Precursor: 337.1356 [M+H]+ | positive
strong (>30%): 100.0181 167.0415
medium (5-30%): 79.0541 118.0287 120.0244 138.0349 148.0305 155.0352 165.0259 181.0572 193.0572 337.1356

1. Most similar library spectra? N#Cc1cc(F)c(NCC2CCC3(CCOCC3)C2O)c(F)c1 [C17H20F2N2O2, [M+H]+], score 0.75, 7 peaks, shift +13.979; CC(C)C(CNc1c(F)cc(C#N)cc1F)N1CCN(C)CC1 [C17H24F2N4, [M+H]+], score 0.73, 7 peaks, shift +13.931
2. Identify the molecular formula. C17H18F2N2O3
3. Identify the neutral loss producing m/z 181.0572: C8H12O3
4. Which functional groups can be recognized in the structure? carboxylic acid, aniline nitrogen, nitrile, benzene ring, piperidine, aryl fluoride
5. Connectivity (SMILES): C1CN(c2c(F)cc(C#N)cc2F)CCC1C1CCC(C(=O)O)O1
6. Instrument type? Orbitrap ID-X, MSn scans merged into one pseudo-MS2
7. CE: stepped or merged NCE 20/40/45/60
